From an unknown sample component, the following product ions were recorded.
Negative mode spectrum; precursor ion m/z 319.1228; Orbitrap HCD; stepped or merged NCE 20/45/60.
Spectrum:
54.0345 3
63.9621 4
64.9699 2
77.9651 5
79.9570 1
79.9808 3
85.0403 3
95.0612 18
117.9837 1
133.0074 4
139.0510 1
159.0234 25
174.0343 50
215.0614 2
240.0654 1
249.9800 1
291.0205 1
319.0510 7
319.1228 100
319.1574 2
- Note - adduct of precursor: [M-H]-
- Calc. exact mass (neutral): 320.1307
- Looking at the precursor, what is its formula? C15H19N4O2S-
- Note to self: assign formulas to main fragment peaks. 174.0343 C5H8N3O2S-, 159.0234 C5H7N2O2S-, 95.0612 C5H7N2-
- Label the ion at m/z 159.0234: C5H7N2O2S-
- For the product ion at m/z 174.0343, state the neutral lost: C10H11N
- Suggest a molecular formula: C15H20N4O2S
- Rings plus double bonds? 8
- Structural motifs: secondary amine, sulfonamide, benzene ring, pyrazole
- Structure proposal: Cc1nn(C)cc1S(=O)(=O)NCC1Cc2ccccc2CN1
